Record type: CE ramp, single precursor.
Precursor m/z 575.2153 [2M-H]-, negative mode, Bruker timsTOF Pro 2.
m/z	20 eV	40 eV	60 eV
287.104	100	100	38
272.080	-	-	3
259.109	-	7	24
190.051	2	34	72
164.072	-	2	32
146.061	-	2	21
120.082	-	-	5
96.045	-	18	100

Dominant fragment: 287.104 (C15H15N2O4-) at low energy, 96.045 (C5H6NO-) at high energy.
Formula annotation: C15H16N2O4
What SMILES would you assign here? CCc1ocnc1C(=O)Nc1cccc(CCC(=O)O)c1
